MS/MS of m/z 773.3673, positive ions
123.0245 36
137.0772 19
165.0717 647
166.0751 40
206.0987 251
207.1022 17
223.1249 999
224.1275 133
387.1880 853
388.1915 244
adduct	[2M+H]+
formula	C22H24F2N2O2
groups	amide; secondary amine; benzene ring; piperidine; aryl fluoride
name	N-(8-fluoro-2,3,4,5-tetrahydro-1-benzoxepin-5-yl)-1-(2-fluorobenzoyl)piperidin-4-amine
smiles	N(C1CCN(C(=O)c2ccccc2F)CC1)C1CCCOc2cc(F)ccc21
instrument	Bruker timsTOF Pro 2
collision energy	20/40/60 eV combined
ccs	279.2
